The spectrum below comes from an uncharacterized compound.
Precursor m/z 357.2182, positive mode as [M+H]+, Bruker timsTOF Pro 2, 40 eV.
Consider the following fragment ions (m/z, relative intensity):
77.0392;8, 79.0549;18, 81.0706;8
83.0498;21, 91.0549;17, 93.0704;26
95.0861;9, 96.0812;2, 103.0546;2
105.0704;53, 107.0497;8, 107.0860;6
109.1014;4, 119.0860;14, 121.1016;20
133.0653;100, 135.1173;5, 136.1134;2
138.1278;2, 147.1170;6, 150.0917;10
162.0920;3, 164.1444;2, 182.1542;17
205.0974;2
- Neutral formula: C21H28N2O3
- Title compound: N-(3,4-dihydro-2H-1-benzopyran-3-yl)-1-(oxan-4-yl)-2-azaspiro[3.3]heptane-2-carboxamide
- Structure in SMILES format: O=C(NC1COc2ccccc2C1)N1CC2(CCC2)C1C1CCOCC1
